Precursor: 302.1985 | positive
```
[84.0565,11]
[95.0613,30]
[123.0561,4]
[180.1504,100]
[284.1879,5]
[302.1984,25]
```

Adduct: [M+H]+
Formula: C16H23N5O
Name: N-(5-cycloheptyl-1H-pyrazol-3-yl)-2-(5-methyl-1H-pyrazol-3-yl)acetamide
Smiles: Cc1cc(CC(=O)Nc2cc(C3CCCCCC3)[nH]n2)n[nH]1
Instrument: Bruker timsTOF Pro 2
Collision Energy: stepped 20/40/60 eV
Ccs: 181.8
